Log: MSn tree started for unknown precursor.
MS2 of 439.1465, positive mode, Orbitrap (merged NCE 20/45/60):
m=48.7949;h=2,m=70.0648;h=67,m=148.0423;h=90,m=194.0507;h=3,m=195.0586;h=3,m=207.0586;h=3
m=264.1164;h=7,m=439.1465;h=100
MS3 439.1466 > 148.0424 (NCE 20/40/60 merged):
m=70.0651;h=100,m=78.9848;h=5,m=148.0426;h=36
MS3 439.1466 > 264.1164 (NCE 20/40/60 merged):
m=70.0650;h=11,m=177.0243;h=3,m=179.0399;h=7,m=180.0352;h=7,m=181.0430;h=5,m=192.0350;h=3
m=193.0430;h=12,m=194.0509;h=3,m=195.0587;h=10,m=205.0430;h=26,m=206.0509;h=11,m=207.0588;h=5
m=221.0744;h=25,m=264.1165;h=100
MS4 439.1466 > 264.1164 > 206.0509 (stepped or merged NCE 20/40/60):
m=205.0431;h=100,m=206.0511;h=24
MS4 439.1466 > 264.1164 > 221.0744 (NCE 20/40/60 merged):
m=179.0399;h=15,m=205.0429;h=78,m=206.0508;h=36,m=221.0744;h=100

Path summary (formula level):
C19H27N4O4S2+ -(C14H17N3O2S)-> C5H10NO2S+
C19H27N4O4S2+ -(C6H9NO3S)-> C13H18N3OS+ -(C3H8N)-> C10H10N2OS+
C19H27N4O4S2+ -(C6H9NO3S)-> C13H18N3OS+ -(C2H5N)-> C11H13N2OS+
Question: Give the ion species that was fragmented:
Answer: [M+H]+
Question: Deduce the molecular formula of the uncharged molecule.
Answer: C19H26N4O4S2
Question: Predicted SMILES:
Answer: COc1ccc(C)c2sc(N3CCN(C(=O)C4CCCN4S(C)(=O)=O)CC3)nc12
